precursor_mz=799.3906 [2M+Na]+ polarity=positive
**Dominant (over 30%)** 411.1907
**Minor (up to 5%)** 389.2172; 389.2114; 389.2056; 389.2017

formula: C21H28N2O5
precursor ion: C42H56N4NaO10+
instrument: Bruker timsTOF Pro 2
collision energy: 20 eV
